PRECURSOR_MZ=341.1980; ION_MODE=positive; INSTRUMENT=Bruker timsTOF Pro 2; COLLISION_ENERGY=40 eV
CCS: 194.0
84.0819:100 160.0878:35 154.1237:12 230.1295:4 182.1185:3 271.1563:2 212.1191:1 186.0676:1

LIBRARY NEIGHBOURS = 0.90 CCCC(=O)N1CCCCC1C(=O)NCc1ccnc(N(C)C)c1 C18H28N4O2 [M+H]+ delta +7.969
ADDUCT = [M+H]+
FORMULA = C19H24N4O2
DIAGNOSTIC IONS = 84.0819 = tetrahydropyridinium (piperidine type)
SMILES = CCCC(=O)N1CCCCC1C(=O)Nc1ccc(-c2ncc[nH]2)cc1
